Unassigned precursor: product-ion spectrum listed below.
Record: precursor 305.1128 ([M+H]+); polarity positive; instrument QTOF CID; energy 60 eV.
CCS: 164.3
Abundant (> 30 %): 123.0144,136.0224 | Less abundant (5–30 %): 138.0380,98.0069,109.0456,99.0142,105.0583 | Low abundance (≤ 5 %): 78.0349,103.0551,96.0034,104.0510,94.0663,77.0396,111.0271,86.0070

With [M+H]+ as the ion type, we get M = 305.1128 - 1.0073 = 304.1055.
Within 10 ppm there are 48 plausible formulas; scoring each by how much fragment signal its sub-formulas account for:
C10H16F4N2O4 +3.0 ppm, 100%
C16H17FN2OS +3.2 ppm, 100%
C13H15F3N2O3 +6.7 ppm, 100%
While C16H17FN2OS and C10H16F4N2O4 explain an equal share of the peaks, the assignment goes to C16H17FN2OS (+3.2 ppm, RDBE 9).
Identify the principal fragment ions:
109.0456 C7H6F+, loss of C9H12N2OS; fluorobenzyl
99.0142 C4H5NS+, loss of C12H13FNO
The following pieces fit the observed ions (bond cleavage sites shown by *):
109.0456 *Cc1ccc(F)cc1
99.0142 *C(*)c1nccs1
Structure: O=C(CCc1ccc(F)cc1)NC(c1nccs1)C1CC1 (C16H17FN2OS).
